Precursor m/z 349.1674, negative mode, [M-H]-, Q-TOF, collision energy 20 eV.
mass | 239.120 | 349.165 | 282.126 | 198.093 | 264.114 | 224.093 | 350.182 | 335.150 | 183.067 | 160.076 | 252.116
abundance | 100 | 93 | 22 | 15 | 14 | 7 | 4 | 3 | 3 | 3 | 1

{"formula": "C20H22N4O2", "smiles": "COc1ccc2[nH]cc(C3=CCN(Cc4nc(C5CC5)no4)CC3)c2c1"}
